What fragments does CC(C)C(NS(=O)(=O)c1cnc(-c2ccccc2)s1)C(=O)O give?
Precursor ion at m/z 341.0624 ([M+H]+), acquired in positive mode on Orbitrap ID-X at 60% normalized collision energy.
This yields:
(57.9872,2%)
(58.9950,20%)
(104.0494,55%)
(117.0572,2%)
(121.0106,24%)
(134.0185,30%)
(160.0216,11%)
(161.0294,97%)
(162.0372,100%)
(177.0246,3%)
(225.9993,6%)
(241.0103,11%)
